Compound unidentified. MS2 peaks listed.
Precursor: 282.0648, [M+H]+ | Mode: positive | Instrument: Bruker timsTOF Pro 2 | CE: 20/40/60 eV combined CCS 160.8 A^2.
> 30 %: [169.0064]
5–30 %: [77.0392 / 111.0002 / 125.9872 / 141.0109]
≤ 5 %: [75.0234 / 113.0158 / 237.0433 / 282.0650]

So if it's [M+H]+, the molecule itself is 282.0648 - 1.0073 = 281.0575 Da.
Entry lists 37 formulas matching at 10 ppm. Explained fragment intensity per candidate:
C7H9F2N5O5 +1.2 ppm, 100%
C10H11N5O3S -2.6 ppm, 100%
C12H12ClN3O3 +2.9 ppm, 100%
C11H12N3O4P +3.5 ppm, 100%
While C12H12ClN3O3 and C7H9F2N5O5 explain an equal share of the peaks, the assignment goes to C12H12ClN3O3 (+2.9 ppm, RDBE 8).
Working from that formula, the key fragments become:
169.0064 C8H6ClO2+, loss of C4H7N3O
141.0109 C7H6ClO+, loss of C5H7N3O2
111.0002 C6H4Cl+, loss of C6H9N3O3
77.0392 C6H5+, loss of C6H8ClN3O3; phenyl
Structural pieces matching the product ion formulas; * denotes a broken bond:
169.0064 *C(=O)c1ccc(OC)c(Cl)c1
141.0109 *c1ccc(OC)c(Cl)c1
111.0002 *c1ccc(*)c(Cl)c1
The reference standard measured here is 3-chloro-N-(4-ethyl-1,2,5-oxadiazol-3-yl)-4-methoxybenzamide, C12H12ClN3O3, CCc1nonc1NC(=O)c1ccc(OC)c(Cl)c1.
